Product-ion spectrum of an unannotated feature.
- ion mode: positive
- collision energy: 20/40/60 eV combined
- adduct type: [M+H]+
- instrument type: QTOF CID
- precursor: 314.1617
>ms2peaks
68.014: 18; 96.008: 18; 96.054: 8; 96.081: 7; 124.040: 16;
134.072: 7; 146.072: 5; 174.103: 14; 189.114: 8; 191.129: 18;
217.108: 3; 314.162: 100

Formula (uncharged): C16H19N5O2. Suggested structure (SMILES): CCc1nocc1C(=O)N1CC2CCC(C1)N2c1ncccn1.
